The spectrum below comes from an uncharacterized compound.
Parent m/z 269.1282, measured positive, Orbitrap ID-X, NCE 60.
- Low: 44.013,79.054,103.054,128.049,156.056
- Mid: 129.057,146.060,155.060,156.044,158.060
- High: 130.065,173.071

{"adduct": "[M+H]+", "neutral_mass": "268.1212", "precursor_ion": "C16H17N2O2+", "fragments": "173.071 C10H9N2O+, 158.060 C10H8NO+, 156.044 C10H6NO+, 155.060 C10H7N2+, 130.065 C9H8N+, 129.057 C9H7N+, 128.049 C9H6N+, 79.054 C6H7+", "formula": "C16H16N2O2", "rdbe": "10", "groups": "amide; alcohol; benzene ring; pyridine", "smiles": "O=C(NC1C=CC(CO)C1)c1cccc2cnccc12"}
